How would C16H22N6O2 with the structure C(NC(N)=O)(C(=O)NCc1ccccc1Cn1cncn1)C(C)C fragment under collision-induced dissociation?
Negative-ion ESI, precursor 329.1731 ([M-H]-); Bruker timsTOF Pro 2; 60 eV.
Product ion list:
# mass	rel_int (%)
68.0264	78
68.0292	25
115.0886	100
